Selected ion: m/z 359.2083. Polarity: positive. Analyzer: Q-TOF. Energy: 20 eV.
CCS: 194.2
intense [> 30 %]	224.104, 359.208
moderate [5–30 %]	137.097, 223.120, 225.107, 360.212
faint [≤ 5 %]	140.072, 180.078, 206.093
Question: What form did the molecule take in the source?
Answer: [M+H]+
Question: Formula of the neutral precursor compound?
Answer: C19H26N4O3
Question: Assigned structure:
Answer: Cc1noc(C2CC(=O)N(C3CN(C(=O)C=C4CCC(C)CC4)C3)C2)n1
